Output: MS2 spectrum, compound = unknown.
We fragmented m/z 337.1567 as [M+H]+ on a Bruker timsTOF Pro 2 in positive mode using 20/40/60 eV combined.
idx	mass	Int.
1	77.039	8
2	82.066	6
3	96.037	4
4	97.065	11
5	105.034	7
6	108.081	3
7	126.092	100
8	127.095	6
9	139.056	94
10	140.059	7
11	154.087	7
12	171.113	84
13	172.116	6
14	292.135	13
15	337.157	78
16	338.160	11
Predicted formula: C17H21FN2O4
State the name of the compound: (3aR,7aR)-2-[2-(3-fluoro-4-methoxyphenyl)acetyl]-octahydropyrano[3,4-c]pyrrole-7a-carboxamide
What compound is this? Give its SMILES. COc1ccc(CC(=O)N2CC3COCCC3(C(N)=O)C2)cc1F
